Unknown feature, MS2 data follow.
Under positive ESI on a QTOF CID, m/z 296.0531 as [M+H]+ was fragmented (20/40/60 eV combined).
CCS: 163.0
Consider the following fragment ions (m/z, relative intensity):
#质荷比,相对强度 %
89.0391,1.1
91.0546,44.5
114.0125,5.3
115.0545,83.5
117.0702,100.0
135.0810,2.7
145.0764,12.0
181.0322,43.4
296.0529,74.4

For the [M+H]+ case the neutral comes to 296.0531 - 1.0073 = 295.0458 Da.
Taking C12H13N3O2S2 from the 57 candidates at 10 ppm (+3.1 ppm error, RDBE 8).
Here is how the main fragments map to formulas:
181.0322 C9H9O2S+, loss of C3H5N3S
117.0702 C9H9+, loss of C3H5N3O2S2
115.0545 C9H7+, loss of C3H7N3O2S2
114.0125 C3H4N3S+, loss of C9H10O2S
91.0546 C7H7+, loss of C5H7N3O2S2; benzyl/tropylium
Annotation: CN(c1nncs1)S(=O)(=O)c1ccc2c(c1)CCC2, C12H13N3O2S2
